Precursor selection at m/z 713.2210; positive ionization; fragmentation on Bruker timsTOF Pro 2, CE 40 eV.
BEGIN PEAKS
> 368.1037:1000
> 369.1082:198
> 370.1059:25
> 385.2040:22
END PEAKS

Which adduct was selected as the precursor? [2M+Na]+
Formula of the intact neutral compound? C17H19N3O3S
Putative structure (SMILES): CC(Sc1nccn1C1CC1)C(=O)Nc1ccc2c(c1)OCCO2
